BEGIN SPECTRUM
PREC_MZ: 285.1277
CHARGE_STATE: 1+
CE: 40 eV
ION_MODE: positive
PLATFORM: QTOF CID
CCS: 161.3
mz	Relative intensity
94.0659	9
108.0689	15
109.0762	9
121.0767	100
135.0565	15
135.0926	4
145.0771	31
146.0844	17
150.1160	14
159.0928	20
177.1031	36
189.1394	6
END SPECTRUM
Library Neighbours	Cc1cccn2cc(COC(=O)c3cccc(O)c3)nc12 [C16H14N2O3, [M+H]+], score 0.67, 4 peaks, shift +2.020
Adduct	[M+H]+
Formula	C13H20N2O3S
Fragments	177.1031 C10H13N2O+; 159.0928 C10H11N2+; 150.1160 C9H14N2+; 146.0844 C9H10N2+; 145.0771 C9H9N2+; 135.0565 C7H7N2O+; 121.0767 C7H9N2+; 108.0689 C6H8N2+
Groups	amide, sulfone, aniline nitrogen, benzene ring
Smiles	CCCNc1ccccc1NC(=O)C(C)S(C)(=O)=O
